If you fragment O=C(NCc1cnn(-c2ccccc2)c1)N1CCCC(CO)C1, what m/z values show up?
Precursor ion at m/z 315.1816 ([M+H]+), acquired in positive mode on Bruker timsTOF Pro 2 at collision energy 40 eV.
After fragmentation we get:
30-100%:
142.0870 [C7H12NO2+],145.0768 [C9H9N2+],157.0765 [C10H9N2+]
5-30%:
81.0710 [C6H9+],88.0404,98.0975 [C6H12N+],118.0658,128.0500 [C9H6N+],130.0661,200.0827 [C11H10N3O+]
0-5%:
116.1079 [C6H14NO+],117.0581
